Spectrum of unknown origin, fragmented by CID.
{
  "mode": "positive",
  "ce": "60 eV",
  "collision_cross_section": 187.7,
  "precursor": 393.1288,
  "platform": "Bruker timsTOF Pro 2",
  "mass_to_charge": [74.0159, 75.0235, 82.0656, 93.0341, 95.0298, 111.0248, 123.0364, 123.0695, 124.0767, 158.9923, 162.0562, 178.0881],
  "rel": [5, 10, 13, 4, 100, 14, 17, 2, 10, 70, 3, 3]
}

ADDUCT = [M+H]+
FORMULA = C19H21FN2O4S
SMILES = c1ccc(F)c(S(=O)(=O)N2CCC(C(=O)Nc3cccc(OC)c3)CC2)c1
